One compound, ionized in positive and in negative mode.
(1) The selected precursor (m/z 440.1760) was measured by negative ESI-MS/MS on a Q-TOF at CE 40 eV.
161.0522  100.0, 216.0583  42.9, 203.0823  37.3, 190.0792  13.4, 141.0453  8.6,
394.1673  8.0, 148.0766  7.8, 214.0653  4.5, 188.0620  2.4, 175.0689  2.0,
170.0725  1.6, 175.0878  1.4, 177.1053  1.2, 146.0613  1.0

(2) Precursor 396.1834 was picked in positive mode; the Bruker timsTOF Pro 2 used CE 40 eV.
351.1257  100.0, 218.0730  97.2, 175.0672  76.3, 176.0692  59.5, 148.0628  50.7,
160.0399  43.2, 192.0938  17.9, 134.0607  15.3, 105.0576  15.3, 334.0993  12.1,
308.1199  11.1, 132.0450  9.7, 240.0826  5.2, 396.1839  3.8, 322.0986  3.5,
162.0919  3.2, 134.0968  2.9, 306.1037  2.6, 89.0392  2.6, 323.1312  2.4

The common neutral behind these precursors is 395.1778 from 440.1760 as [M+HCOO]-; 395.1761 from 396.1834 as [M+H]+.
{"formula": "C21H22FN5O2", "fragments": "from the [M+HCOO]- precursor, 216.0583 C11H7FN3O-, 203.0823 C11H11N2O2-, 190.0792 C10H9FN3-, 161.0522 C9H6FN2-, 141.0453 C9H5N2-", "smiles": "CN(C)C(=O)c1ccc(CNC(=O)NCc2ccc(-n3ccnc3)c(F)c2)cc1"}
